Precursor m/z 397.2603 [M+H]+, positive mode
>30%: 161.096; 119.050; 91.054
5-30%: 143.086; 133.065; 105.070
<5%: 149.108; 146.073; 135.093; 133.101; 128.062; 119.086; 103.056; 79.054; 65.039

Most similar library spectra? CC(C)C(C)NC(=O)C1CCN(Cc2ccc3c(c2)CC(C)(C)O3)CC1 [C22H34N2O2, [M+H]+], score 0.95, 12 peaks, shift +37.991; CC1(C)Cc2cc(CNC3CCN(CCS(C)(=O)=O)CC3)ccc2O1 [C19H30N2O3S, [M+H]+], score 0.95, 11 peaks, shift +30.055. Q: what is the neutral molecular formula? C23H32N4O2. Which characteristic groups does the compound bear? lactam; secondary amine; benzene ring; pyrazole. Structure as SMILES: Cc1nn(C)c(C)c1C1C(CNCc2ccc3c(c2)CC(C)(C)O3)CC(=O)N1C. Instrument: Bruker timsTOF Pro 2. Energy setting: 60 eV. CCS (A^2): 206.1.
